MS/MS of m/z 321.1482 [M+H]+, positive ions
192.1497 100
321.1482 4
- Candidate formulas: C8H23Cl2FN8 (+0.8 ppm), C16H21ClN4O (+1.7 ppm), C15H21N4O2P (+2.2 ppm), C16H29ClS2 (+3.1 ppm), C9H23F2N4O4P (-4.9 ppm); 22 CHNOPSFCl formulas within 5 ppm
- What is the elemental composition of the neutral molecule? C16H21ClN4O
- Which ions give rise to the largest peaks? 192.1497 C11H18N3+
- Deduced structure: Clc1cnccc1OCC1CCN(CCn2cccn2)CC1
- Instrument: Orbitrap ID-X
- Collision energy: NCE 15
